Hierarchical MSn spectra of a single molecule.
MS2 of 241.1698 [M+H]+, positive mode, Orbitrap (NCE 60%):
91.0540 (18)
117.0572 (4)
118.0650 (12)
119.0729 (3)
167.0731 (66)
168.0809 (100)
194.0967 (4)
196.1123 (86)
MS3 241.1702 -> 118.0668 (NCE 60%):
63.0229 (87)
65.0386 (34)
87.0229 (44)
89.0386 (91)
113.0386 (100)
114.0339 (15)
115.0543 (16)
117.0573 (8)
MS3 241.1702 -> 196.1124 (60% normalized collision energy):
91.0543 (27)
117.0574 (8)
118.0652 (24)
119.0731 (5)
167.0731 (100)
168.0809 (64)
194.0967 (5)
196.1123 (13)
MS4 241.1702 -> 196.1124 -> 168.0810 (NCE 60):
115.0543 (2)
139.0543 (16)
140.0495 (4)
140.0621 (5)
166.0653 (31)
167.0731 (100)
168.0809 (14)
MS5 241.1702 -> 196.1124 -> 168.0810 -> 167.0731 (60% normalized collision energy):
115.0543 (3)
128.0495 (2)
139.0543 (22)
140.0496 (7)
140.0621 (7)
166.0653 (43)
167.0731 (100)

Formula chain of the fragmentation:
C16H21N2+ -(C2H7N)-> C14H14N+ -(C2H4)-> C12H10N+ -(H)-> C12H9N+
Molecular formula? C16H20N2. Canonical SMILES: CN(C)CCC(c1ccccc1)c1ccccn1.
